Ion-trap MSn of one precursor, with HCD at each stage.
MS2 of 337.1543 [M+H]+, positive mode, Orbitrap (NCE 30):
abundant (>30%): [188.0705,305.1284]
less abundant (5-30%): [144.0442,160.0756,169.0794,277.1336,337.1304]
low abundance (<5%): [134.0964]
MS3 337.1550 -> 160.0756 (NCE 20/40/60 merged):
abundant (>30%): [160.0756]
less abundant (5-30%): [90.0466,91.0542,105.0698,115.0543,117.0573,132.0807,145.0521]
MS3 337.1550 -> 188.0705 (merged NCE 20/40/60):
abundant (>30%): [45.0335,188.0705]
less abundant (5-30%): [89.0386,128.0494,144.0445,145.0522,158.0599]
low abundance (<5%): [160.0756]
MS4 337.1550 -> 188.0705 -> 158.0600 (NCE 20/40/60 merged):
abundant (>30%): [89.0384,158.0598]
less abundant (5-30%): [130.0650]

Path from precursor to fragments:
C20H21N2O3+ -(C10H11NO2)-> C10H10NO+
C20H21N2O3+ -(C9H11NO)-> C11H10NO2+ -(CH2O)-> C10H8NO+
{"formula": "C20H20N2O3", "smiles": "COC(=O)c1cn(CC(=O)Nc2cccc(C)c2C)c2ccccc12"}
